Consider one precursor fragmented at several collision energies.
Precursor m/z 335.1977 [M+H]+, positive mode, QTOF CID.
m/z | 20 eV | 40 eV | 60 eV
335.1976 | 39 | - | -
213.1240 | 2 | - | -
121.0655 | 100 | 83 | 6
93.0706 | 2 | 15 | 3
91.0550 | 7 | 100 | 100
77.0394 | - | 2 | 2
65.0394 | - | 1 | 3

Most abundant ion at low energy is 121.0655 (C8H9O+); at high energy it is 91.0550 (C7H7+).
- Assign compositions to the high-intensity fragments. 121.0655 C8H9O+; 93.0706 C7H9+; 91.0550 C7H7+
- Proposed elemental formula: C18H26N2O4
- Identify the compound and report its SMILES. COc1ccccc1CN(CC1CCCO1)C(=O)C1CNCCO1
